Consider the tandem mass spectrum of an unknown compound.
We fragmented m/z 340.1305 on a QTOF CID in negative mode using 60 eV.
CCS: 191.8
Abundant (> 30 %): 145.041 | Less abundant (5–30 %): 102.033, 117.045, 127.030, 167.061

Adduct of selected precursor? [M-H]-
Formula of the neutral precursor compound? C18H19N3O4
Predicted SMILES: CCc1ccc(C(COC)NC(=O)c2n[nH]c(=O)c3ccccc23)o1
